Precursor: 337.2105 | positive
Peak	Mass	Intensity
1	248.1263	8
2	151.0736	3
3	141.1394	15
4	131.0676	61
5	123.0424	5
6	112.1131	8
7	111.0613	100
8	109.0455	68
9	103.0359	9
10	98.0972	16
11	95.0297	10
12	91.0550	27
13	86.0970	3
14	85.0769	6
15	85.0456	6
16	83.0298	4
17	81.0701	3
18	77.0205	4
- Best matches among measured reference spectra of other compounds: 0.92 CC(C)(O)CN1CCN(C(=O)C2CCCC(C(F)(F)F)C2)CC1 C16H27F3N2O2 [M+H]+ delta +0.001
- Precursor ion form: [M+H]+
- What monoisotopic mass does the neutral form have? 336.2025
- Identify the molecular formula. C16H27F3N2O2
- Assign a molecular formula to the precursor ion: C16H28F3N2O2+
- Fragment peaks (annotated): 248.1263 C12H17F3NO+, 141.1394 C8H17N2+, 131.0676 C7H9F2+, 103.0359 C5H5F2+, 98.0972 C6H12N+
- Detected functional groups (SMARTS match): amide, alcohol, tertiary amine, piperazine, trifluoromethyl
- Canonical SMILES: CC(C)(O)CN1CCN(C(=O)C2CCCCC2C(F)(F)F)CC1
- Instrument: Bruker timsTOF Pro 2
- Collision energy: 60 eV
- CCS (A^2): 177.7
